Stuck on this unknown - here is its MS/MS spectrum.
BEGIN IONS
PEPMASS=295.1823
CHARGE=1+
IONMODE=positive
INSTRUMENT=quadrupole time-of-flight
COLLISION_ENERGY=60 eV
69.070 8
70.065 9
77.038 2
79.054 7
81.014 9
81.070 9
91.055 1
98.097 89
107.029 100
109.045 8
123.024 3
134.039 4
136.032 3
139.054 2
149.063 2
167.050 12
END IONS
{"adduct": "[M+H]+", "neutral_mass": "294.1744", "precursor_ion": "C16H24FN2O2+", "fragments": "167.050 C9H8FO2+; 109.045 C7H6F+; 107.029 C7H4F+; 98.097 C6H12N+; 81.070 C6H9+; 79.054 C6H7+; 70.065 C4H8N+; 69.070 C5H9+", "diagnostic_ions": "109.045 = fluorobenzyl", "formula": "C16H23FN2O2", "rdbe": "6", "groups": "amide; methoxy; secondary amine; benzene ring; aryl fluoride", "smiles": "COCc1ccc(C(=O)N(C)C2CCCNCC2)cc1F"}
